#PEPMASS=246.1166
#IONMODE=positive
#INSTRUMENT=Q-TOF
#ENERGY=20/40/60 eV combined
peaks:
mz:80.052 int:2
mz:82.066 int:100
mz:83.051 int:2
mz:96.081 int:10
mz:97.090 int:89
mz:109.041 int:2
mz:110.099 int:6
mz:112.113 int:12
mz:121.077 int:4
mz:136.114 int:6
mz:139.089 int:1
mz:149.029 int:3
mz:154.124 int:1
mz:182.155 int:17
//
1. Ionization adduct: [M+H-CH3OH]+
2. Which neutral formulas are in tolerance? C12H21ClFN3O (-0.6 ppm), C10H17F2N5O2 (+1.8 ppm), C12H23NO4S (+2.7 ppm), C14H25Cl2N (-3.1 ppm), C10H20FN5OS (-6.2 ppm); 12 CHNOPSFCl formulas within 10 ppm
3. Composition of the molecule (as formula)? C12H23NO4S
4. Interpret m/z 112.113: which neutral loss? C4H6O3S
5. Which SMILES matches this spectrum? COC1(C)CCCN(S(=O)(=O)CC2CCOC2)C1
